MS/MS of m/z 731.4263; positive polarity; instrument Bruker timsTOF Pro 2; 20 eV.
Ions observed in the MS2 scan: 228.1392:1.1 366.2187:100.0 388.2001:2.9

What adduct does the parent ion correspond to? [2M+H]+. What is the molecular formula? C22H27N3O2. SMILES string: c1(C2CC2)onc(C)c1NC(=O)N1CCCC1C1CCCc2ccccc21.
